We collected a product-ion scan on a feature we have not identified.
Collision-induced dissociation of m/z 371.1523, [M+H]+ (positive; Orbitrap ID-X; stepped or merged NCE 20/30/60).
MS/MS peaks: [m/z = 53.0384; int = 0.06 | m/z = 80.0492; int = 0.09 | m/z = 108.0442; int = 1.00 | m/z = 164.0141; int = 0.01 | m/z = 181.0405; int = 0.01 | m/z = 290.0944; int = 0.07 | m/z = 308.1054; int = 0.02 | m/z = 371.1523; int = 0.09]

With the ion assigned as [M+H]+, the free molecule has mass 371.1523 - 1.0073 = 370.1450.
With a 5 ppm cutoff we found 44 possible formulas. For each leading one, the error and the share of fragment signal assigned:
C16H20F2N4O4 -0.6 ppm, 100%
C17H24FN2O4P -2.0 ppm, 100%
C19H19FN4O3 +2.4 ppm, 100%
C11H24ClFN8OS -4.4 ppm, 100%
Fragments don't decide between C19H19FN4O3 and C16H20F2N4O4 here. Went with C19H19FN4O3 (+2.4 ppm, RDBE 12).
Diagnostic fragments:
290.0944 C14H13FN3O3+, loss of C5H7N
108.0442 C6H6NO+, loss of C13H14FN3O2
80.0492 C5H6N+, loss of C14H14FN3O3
53.0384 C4H5+, loss of C15H15FN4O3
Portions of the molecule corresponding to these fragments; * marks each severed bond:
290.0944 *C(=O)N1CCC(n2c(=O)[nH]c3ccc(F)cc3c2=O)CC1
108.0442 *C(=O)c1cccn1C
80.0492 *c1cccn1C
Annotated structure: 6-fluoro-3-(1-(1-methyl-1H-pyrrole-2-carbonyl)piperidin-4-yl)quinazoline-2,4(1H,3H)-dione (C19H19FN4O3), Cn1cccc1C(=O)N1CCC(n2c(=O)[nH]c3ccc(F)cc3c2=O)CC1
